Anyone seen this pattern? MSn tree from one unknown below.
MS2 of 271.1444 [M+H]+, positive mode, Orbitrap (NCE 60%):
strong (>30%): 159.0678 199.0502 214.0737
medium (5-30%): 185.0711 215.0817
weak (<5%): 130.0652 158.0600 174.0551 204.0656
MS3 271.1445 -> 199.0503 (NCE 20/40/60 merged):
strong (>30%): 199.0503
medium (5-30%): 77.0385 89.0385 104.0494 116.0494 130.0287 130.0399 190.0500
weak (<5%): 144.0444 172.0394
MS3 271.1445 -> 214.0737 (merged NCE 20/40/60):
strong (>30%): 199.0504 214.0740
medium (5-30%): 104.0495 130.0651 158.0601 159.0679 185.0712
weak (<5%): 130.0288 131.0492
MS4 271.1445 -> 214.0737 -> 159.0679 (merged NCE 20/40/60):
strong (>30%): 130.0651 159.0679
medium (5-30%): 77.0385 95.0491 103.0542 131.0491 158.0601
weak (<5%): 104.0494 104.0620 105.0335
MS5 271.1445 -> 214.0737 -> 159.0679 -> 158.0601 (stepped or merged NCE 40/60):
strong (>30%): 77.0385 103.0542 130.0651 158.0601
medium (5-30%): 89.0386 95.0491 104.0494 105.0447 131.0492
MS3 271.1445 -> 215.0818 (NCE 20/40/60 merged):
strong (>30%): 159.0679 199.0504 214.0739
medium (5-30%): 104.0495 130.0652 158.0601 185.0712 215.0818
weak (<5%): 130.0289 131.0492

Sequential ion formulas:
C16H19N2O2+ -(C5H12)-> C11H7N2O2+
C16H19N2O2+ -(C4H9)-> C12H10N2O2+ -(C2HNO)-> C10H9NO+ -(H)-> C10H8NO+
C16H19N2O2+ -(C4H8)-> C12H11N2O2+
Question: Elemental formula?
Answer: C16H18N2O2
Question: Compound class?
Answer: Pyrroloquinolines
Question: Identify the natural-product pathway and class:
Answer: Alkaloids > Anthranilic acid alkaloids
Question: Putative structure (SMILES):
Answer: n1(C)c2c(c(=O)c3ccccc31)C(=O)NC2C(C)CC
Question: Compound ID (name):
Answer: Quinolactacin A
